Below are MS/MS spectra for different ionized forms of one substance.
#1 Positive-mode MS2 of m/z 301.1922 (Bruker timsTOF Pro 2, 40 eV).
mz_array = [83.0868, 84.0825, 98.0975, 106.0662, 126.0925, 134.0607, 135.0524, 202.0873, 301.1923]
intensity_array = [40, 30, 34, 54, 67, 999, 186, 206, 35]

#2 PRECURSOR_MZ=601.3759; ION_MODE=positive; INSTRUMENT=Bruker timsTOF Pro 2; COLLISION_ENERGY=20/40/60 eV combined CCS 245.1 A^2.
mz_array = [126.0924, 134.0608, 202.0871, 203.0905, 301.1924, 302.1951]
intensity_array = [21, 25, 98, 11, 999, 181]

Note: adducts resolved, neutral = 300.1849 from 301.1922 as [M+H]+, 300.1843 from 601.3759 as [2M+H]+.
1. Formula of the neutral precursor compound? C18H24N2O2
2. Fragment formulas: from the [M+H]+ precursor, 202.0873 C12H12NO2+; 134.0607 C8H8NO+; 126.0925 C7H12NO+; 106.0662 C7H8N+; 83.0868 C6H11+
3. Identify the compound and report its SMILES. Cc1cc(C(=O)N2CCCC(C)C2)ccc1NC(=O)C1CC1
4. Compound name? N-[2-methyl-4-(3-methylpiperidine-1-carbonyl)phenyl]cyclopropanecarboxamide
